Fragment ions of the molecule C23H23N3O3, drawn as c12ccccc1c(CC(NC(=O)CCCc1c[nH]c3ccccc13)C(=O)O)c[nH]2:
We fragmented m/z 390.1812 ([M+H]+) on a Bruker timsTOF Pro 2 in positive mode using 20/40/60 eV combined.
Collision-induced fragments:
186.093,1.00 C12H12NO+
130.066,0.24 C9H8N+
188.072,0.20 C11H10NO2+
168.082,0.13 C12H10N+
144.082,0.13 C10H10N+
205.098,0.10 C11H13N2O2+
158.097,0.07 C11H12N+
146.061,0.07
159.094,0.04 C10H11N2+
143.074,0.04 C10H9N+
118.066,0.03 C8H8N+
167.074,0.03 C12H9N+
